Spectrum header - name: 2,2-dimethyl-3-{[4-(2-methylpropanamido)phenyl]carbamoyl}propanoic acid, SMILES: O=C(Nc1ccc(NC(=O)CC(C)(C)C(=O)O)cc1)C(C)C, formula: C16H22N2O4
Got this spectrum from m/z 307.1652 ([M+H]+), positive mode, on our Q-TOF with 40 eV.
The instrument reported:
219.1489|10 = C13H19N2O+
205.0983|9 = C11H13N2O2+
179.1191|11 = C10H15N2O+
177.1035|6 = C10H13N2O+
135.0558|9 = C7H7N2O+
109.0783|5 = C6H9N2+
107.0611|100 = C6H7N2+
92.0497|2 = C6H6N+
CCS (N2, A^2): 183.6
